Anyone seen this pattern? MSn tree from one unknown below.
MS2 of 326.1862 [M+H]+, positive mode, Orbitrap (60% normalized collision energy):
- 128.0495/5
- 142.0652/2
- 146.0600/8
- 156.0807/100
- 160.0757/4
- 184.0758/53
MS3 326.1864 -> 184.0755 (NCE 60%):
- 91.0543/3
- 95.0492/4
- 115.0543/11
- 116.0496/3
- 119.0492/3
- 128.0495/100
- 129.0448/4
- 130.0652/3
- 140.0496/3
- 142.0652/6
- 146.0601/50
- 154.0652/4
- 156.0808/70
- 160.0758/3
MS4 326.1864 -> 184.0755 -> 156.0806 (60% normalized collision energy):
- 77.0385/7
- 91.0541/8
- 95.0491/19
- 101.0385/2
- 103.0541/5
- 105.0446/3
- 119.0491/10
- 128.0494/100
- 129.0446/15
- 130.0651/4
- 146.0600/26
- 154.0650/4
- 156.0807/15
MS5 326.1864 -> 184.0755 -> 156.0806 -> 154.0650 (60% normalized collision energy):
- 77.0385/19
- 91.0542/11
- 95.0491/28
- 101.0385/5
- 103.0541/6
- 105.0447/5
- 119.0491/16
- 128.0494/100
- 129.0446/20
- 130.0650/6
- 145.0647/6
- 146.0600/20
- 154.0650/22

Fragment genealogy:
C19H24N3O2+ -(C7H14N2O)-> C12H10NO+ -(CO)-> C11H10N+ -(H2)-> C11H8N+
Formula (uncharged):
C19H23N3O2
Can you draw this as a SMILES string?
CNC(=O)C1CCN(C(=O)CCc2ccc3ccccc3n2)CC1
